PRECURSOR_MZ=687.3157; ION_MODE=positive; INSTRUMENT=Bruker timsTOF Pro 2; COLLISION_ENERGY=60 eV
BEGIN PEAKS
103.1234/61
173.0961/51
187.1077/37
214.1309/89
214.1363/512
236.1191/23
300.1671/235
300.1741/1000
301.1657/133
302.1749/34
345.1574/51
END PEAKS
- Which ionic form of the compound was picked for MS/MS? [2M+H]+
- From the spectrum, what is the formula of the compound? C18H21N3O4
- Structural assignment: COC(C)(C(=O)O)C(=O)Nc1cccc(-c2cn3c(n2)CCCC3)c1
